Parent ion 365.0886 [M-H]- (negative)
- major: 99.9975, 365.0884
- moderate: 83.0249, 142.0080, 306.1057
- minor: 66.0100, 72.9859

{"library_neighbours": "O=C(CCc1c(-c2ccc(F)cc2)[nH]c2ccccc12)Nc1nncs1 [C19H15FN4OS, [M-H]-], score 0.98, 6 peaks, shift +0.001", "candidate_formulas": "C19H15FN4OS (+2.2 ppm), C13H22F4O3S2 (+3.4 ppm), C8H24Cl2N8S2 (+4.5 ppm), C13H26Cl2FO4P (+7.9 ppm); 139 CHNOPSFCl formulas within 10 ppm", "formula": "C19H15FN4OS", "smiles": "O=C(CCc1c(-c2ccccc2)[nH]c2ccc(F)cc12)Nc1nncs1", "instrument": "Bruker timsTOF Pro 2", "collision_energy": "stepped 20/40/60 eV", "ccs": "187.0"}
